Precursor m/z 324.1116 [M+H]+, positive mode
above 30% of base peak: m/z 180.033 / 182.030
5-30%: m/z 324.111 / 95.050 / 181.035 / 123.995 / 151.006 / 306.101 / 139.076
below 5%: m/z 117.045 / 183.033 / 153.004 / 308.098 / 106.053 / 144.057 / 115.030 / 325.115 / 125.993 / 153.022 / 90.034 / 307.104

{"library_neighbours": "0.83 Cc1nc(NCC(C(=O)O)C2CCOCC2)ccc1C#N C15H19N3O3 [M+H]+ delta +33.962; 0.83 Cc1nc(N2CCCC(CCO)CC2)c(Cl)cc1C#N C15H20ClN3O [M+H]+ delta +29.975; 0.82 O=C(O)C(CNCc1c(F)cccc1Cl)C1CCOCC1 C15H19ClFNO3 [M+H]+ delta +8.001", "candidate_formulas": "C15H18ClN3O3 (+2.0 ppm), C13H23ClNO4P (-3.1 ppm), C9H20ClF2N3O5 (-5.0 ppm), C9H16F2N7O2P (-8.6 ppm); 56 CHNOPSFCl formulas within 10 ppm", "formula": "C15H18ClN3O3", "fragments": "306.101 C15H17ClN3O2+; 180.033 C8H7ClN3+; 151.006 C7H4ClN2+; 139.076 C8H11O2+; 123.995 C6H3ClN+; 117.045 C7H5N2+; 106.053 C6H6N2+; 95.050 C6H7O+", "neutral_losses": "H2O (water) to 306.101", "smiles": "Cc1nc(NCC(C(=O)O)C2CCOCC2)c(Cl)cc1C#N", "instrument": "Bruker timsTOF Pro 2", "collision_energy": "stepped 20/40/60 eV", "ccs": "176.6"}
